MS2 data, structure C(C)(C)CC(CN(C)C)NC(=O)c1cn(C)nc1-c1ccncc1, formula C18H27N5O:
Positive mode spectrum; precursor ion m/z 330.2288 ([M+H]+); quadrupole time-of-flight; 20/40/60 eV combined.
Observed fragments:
103.0552:0.026; 104.0509:0.021; 128.1442:0.022 <C8H18N+>; 130.0660:0.067; 131.0627:0.028; 186.0676:1.000 <C10H8N3O+>; 285.1724:0.825 <C16H21N4O+>; 330.2301:0.425 <C18H28N5O+>
